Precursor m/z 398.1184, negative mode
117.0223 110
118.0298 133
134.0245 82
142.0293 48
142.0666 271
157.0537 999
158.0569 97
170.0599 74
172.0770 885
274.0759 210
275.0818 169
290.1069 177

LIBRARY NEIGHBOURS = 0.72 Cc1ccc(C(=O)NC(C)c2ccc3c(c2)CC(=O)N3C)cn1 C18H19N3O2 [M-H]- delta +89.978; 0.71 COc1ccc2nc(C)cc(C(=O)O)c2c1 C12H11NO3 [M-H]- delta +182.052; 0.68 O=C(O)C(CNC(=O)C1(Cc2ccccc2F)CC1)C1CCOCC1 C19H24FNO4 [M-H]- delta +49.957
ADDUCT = [M-H]-
FORMULA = C20H21N3O4S
FRAGMENTS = 290.1069 C18H14N2O2-, 275.0818 C17H11N2O2-, 274.0759 C17H10N2O2-, 172.0770 C11H10NO-, 142.0666 C10H8N-
RDBE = 12
GROUPS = amide; methoxy; sulfonamide; benzene ring; pyridine
SMILES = COc1ccc2nc(C)cc(C(=O)Nc3ccc(S(=O)(=O)N(C)C)cc3)c2c1
NAME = N-[4-(dimethylsulfamoyl)phenyl]-6-methoxy-2-methylquinoline-4-carboxamide
INSTRUMENT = Bruker timsTOF Pro 2
COLLISION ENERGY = 60 eV
CCS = 201.1
